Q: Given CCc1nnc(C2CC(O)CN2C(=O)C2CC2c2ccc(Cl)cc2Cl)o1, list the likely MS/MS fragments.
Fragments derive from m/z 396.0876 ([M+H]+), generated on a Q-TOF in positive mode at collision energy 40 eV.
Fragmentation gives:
Tall, > 30 %:
178.019
Medium, 5–30 %:
86.061 [C4H8NO+] / 149.016 [C9H6Cl+] / 177.011 [C10H6ClO+] / 212.988 [C10H7Cl2O+]
Short, ≤ 5 %:
68.051 [C4H6N+] / 99.056 [C4H7N2O+] / 150.023 [C9H7Cl+] / 184.993 [C9H7Cl2+]
CCS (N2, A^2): 193.1
